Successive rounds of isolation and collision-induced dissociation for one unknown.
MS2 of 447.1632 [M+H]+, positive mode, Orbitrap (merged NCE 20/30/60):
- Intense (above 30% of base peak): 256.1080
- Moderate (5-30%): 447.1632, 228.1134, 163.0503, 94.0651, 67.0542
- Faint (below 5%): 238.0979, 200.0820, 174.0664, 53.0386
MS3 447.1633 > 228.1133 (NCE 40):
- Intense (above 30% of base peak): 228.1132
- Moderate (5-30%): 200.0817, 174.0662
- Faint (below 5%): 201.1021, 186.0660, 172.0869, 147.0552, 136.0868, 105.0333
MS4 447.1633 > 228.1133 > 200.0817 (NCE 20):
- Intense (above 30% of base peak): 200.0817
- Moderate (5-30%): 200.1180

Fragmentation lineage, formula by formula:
C22H22F3N4O3+ -(C9H8F3NO2)-> C13H14N3O+ -(C2H4)-> C11H10N3O+
Formula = C22H21F3N4O3
Smiles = COc1ccc(C(F)(F)F)cc1NC(=O)C1CCCN(c2ccc(-c3ccco3)nn2)C1
